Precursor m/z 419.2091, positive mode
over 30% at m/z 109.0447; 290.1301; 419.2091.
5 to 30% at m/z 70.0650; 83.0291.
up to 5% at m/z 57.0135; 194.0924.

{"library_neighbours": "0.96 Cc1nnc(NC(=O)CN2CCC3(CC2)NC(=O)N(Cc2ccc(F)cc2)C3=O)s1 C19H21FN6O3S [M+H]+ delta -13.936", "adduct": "[M+H]+", "candidate_formulas": "C21H27FN4O4 (+0.5 ppm), C20H34O7S (-1.7 ppm), C14H24F6N8 (-2.4 ppm); 61 CHNOPSFCl formulas within 5 ppm", "formula": "C21H27FN4O4", "diagnostic_ions": "109.0447 = fluorobenzyl", "smiles": "O=C(CN1CCC2(CC1)NC(=O)N(Cc1ccc(F)cc1)C2=O)NCC1CCCO1", "instrument": "Orbitrap ID-X, MSn scans merged into one pseudo-MS2", "collision_energy": "merged NCE 20/40/45/60"}
